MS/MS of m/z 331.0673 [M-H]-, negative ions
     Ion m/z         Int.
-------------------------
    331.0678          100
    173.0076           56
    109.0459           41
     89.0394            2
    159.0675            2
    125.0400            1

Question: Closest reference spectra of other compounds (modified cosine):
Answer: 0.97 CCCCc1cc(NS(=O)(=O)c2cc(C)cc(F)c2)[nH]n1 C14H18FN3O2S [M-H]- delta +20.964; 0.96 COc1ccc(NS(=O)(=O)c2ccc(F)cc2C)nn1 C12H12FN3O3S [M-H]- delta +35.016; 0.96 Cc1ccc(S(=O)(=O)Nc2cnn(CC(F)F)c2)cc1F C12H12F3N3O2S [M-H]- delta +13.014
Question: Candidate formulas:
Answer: C15H10F6N2 (-0.7 ppm), C15H13FN4O2S (+0.8 ppm), C11H15F3O8 (+8.1 ppm), C9H13ClF4N6O (-9.0 ppm), C18H15F2O2P (-9.6 ppm); 87 CHNOPSFCl formulas within 10 ppm
Question: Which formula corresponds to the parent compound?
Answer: C15H13FN4O2S
Question: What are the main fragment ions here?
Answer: 173.0076 C7H6FO2S-; 109.0459 C7H6F-
Question: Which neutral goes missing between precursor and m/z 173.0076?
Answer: C8H6N4
Question: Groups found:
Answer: sulfonamide, benzene ring, pyridine, pyrazole, aryl fluoride
Question: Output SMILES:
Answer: c1(-c2cc(NS(=O)(=O)c3cc(F)ccc3C)[nH]n2)cccnc1
Question: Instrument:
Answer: Bruker timsTOF Pro 2
Question: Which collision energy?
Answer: stepped 20/40/60 eV
Question: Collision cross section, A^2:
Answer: 173.6
